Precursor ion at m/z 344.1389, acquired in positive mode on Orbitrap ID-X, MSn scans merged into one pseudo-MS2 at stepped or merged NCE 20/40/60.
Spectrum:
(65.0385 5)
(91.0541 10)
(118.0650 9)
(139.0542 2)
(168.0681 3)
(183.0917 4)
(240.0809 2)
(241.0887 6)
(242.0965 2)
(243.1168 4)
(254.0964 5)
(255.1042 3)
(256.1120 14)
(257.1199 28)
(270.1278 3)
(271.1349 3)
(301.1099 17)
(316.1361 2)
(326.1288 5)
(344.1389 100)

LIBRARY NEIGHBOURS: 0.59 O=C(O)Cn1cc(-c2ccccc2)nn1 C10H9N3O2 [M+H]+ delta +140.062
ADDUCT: [M+H]+
NEUTRAL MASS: 343.1321
CANDIDATE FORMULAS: C11H15F2N9O2 (-0.2 ppm), C21H17N3O2 (-1.3 ppm), C14H22F4NO2P (-2.3 ppm), C14H14FN9O (+3.2 ppm), C9H20F2N7O3P (-5.0 ppm); 31 CHNOPSFCl formulas within 5 ppm
FORMULA: C21H17N3O2
PRECURSOR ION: C21H18N3O2+
FRAGMENTS: 326.1288 C21H16N3O+, 91.0541 C7H7+
SMILES: c1cc(C)ccc1-c1[nH]nc2nc(-c3ccc(C)cc3)cc(C(=O)O)c12
